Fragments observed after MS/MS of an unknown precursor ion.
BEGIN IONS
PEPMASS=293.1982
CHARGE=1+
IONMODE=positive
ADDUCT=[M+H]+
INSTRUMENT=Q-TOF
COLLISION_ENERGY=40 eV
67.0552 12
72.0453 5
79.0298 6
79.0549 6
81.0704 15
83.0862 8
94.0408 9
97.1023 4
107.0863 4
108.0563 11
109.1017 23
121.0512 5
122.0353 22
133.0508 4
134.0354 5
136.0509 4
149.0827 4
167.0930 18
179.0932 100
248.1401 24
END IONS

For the [M+H]+ case the neutral comes to 293.1982 - 1.0073 = 292.1909 Da.
Filtering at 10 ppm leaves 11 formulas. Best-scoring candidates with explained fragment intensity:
C15H24N4O2 +3.4 ppm, 100%
C14H28O6 +8.0 ppm, 49%
C8H21FN10O +8.7 ppm, 76%
The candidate C15H24N4O2 wins on explained fragment intensity; error +3.4 ppm, RDBE 6.
Fragment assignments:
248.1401 C13H18N3O2+, loss of dimethylamine or ethylamine (C2H7N)
179.0932 C8H11N4O+, loss of C7H14O
167.0930 C7H11N4O+, loss of C8H14O
122.0353 C5H4N3O+, loss of C10H21NO
109.1017 C8H13+, loss of C7H12N4O2
81.0704 C6H9+, loss of C9H16N4O2
67.0552 C5H7+, loss of C10H18N4O2
Possible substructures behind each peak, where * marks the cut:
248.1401 *C(=O)c1ccc(NCC2CCOC2C(C)C)nn1
179.0932 *CNc1ccc(C(=O)NCC)nn1
167.0930 *Nc1ccc(C(=O)NCC)nn1
With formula C15H24N4O2, the structure that explains the spectrum is CCNC(=O)c1ccc(NCC2CCOC2C(C)C)nn1.
